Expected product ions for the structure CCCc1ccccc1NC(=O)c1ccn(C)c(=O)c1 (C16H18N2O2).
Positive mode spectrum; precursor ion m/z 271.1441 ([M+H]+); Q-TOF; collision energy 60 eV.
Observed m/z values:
78.034 [14%] C5H4N+, 80.050 [42%] C5H6N+, 84.045 [7%], 106.065 [11%] C7H8N+, 108.045 [11%] C6H6NO+, 109.053 [100%] C6H7NO+, 126.054 [7%], 130.066 [9%] C9H8N+, 144.081 [7%] C10H10N+, 154.066 [10%], 156.082 [5%], 181.077 [10%] C12H9N2+, 195.092 [6%] C13H11N2+, 197.071 [13%] C12H9N2O+, 211.087 [21%] C13H11N2O+, 213.102 [18%] C13H13N2O+
CCS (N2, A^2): 167.1
